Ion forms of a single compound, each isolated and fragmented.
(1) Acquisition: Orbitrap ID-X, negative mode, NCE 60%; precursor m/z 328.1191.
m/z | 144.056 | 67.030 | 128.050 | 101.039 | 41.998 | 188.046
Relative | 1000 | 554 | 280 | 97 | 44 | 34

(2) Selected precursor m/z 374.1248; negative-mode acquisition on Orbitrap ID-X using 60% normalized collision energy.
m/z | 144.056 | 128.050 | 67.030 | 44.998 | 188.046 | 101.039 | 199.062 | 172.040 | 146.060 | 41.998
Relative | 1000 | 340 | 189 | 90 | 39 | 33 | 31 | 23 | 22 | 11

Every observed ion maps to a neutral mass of 329.1264 from 328.1191 as [M-H]-; 329.1266 from 374.1248 as [M+HCOO]-.
Molecular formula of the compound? C19H15N5O. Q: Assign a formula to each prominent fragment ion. from the [M-H]- precursor, 144.056 C8H6N3-; 128.050 C9H6N-; 67.030 C3H3N2-; 41.998 CNO-. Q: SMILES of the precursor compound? O=C(NCc1ccnc(-n2ccnc2)c1)c1cncc2ccccc12.
